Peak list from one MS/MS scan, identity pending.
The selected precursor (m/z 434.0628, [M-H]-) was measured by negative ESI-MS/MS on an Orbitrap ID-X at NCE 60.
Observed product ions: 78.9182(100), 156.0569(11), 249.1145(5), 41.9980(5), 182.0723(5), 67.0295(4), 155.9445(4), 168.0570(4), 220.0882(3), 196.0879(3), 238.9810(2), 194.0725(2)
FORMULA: C18H19BrFN5O2
SMILES: c1(Br)cncc(C(=O)N2CC3CN(c4nc(CC)c(F)c(=O)[nH]4)CC3C2)c1
